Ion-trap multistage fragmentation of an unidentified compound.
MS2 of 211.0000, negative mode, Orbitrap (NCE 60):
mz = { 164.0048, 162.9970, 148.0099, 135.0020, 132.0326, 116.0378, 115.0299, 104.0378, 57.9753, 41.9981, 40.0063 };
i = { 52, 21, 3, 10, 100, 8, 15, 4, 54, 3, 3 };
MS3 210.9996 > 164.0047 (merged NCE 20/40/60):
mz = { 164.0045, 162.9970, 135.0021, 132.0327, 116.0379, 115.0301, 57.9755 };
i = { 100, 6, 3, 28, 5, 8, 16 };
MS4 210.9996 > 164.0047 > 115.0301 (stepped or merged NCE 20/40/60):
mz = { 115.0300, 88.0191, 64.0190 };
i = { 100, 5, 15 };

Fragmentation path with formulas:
C8H7N2OS2- -(CH3S)-> C7H4N2OS- -(HOS)-> C7H3N2-
Adduct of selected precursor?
[M-H]-
Which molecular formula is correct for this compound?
C8H8N2OS2
Output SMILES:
CSC1=N[S+]([O-])c2ccccc2N1
